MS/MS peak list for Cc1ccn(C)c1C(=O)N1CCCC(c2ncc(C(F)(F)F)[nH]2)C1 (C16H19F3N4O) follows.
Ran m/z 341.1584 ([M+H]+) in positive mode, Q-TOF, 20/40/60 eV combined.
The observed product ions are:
**Medium** 94.0656 [C6H8N+], 246.0852 [C10H11F3N3O+], 341.1588 [C16H20F3N4O+]
**Strong** 122.0607 [C7H8NO+]
Collision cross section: 171.3
